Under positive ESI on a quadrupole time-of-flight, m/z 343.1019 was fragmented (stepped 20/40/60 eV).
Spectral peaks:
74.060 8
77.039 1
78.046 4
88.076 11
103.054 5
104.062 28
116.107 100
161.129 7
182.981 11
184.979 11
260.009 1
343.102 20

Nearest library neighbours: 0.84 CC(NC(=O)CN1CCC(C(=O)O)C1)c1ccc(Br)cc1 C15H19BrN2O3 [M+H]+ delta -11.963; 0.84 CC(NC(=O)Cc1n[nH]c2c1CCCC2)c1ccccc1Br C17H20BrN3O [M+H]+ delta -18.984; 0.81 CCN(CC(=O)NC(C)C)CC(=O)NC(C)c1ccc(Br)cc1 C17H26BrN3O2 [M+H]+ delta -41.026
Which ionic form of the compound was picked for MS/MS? [M+H]+
Which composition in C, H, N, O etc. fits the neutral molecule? C15H23BrN2O2
What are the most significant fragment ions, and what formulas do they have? 182.981 C8H8Br+, 161.129 C7H17N2O2+, 116.107 C6H14NO+, 104.062 C8H8+, 103.054 C8H7+, 88.076 C4H10NO+, 78.046 C6H6+, 74.060 C3H8NO+
Compound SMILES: CCCN(CCO)CC(=O)NC(C)c1ccc(Br)cc1
Identify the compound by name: N-[1-(4-bromophenyl)ethyl]-2-[(2-hydroxyethyl)(propyl)amino]acetamide
